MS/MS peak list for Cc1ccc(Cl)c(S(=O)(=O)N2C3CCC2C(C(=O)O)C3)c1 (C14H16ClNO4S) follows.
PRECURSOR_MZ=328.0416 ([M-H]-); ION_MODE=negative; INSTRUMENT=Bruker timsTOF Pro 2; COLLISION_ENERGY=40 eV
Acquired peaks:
```text
(328.0404; 132),
(284.0514; 379),
(230.0042; 1000),
(203.9884; 919),
(194.0270; 476),
(187.9711; 28),
(166.0422; 230),
(160.0430; 817),
(140.0724; 42),
(140.0262; 137),
(139.0319; 637),
(130.0667; 67),
(104.0506; 46),
(79.9802; 27),
(77.9655; 96),
(71.0135; 21),
(63.9616; 47)
```
